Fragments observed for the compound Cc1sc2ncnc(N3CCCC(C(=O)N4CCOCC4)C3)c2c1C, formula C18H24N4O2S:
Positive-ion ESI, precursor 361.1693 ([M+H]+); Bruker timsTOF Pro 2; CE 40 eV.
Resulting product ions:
67.0542|0.04(C5H7+) 94.0655|0.21(C6H8N+) 181.0433|0.33 182.1177|0.04(C10H16NO2+)
192.0595|0.10(C9H10N3S+) 206.0751|0.07(C10H12N3S+) 218.0748|0.13(C11H12N3S+) 246.1065|0.35(C13H16N3S+)
248.1026|0.03 256.0905|0.05(C14H14N3S+) 274.1015|1.00(C14H16N3OS+) 276.0981|0.07
361.1692|0.06(C18H25N4O2S+)
Collision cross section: 183.4
